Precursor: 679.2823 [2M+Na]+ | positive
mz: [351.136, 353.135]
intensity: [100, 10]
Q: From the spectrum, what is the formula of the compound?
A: C15H24N2O4S
Q: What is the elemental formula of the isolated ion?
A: C30H48N4NaO8S2+
Q: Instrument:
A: Bruker timsTOF Pro 2
Q: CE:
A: 40 eV
Q: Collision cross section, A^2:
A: 247.4
